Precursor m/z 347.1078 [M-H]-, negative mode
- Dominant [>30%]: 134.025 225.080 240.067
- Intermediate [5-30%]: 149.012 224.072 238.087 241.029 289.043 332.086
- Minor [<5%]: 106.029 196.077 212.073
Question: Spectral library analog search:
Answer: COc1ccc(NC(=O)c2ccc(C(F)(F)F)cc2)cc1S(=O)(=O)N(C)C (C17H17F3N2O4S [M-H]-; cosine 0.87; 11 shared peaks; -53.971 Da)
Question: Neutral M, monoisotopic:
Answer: 348.1144
Question: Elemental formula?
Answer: C17H20N2O4S
Question: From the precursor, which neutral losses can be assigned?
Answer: CH3 (a methyl radical) to 332.086
Question: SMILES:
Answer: COc1ccc(NC(=O)c2cccc(C)c2)cc1S(=O)(=O)N(C)C
Question: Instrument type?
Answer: Bruker timsTOF Pro 2
Question: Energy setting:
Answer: 40 eV
Question: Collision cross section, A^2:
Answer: 186.7
